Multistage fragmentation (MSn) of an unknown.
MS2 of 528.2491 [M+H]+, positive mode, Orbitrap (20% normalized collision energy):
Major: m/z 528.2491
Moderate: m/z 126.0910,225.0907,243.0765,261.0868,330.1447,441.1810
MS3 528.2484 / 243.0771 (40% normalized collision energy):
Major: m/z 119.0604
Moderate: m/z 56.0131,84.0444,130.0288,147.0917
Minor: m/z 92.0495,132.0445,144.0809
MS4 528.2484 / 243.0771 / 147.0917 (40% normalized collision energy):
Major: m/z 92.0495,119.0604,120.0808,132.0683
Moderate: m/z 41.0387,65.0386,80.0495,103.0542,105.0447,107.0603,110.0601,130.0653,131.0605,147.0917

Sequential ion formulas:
C31H34N3O5+, minus C18H23NO2 gives C13H11N2O3+, minus C4O3 gives C9H11N2+
formula: C31H33N3O5
smiles: Cc1cc(C(O)=C2C(=O)C(=O)N(CCCN3CCOCC3)C2c2ccncc2)ccc1OCc1ccccc1
